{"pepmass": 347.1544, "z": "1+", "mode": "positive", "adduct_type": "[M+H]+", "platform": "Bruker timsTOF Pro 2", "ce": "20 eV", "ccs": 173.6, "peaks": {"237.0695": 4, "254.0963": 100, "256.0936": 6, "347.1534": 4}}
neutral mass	346.1463
candidate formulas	C13H25ClF2N2O4 (+0.1 ppm), C17H22N4O2S (+2.2 ppm), C13H27FO7S (+2.8 ppm), C9H21ClF2N8O2 (+7.9 ppm); 68 CHNOPSFCl formulas within 10 ppm
formula	C17H22N4O2S
smiles	NS(=O)(=O)c1ccccc1N1CCN(CCc2ccncc2)CC1
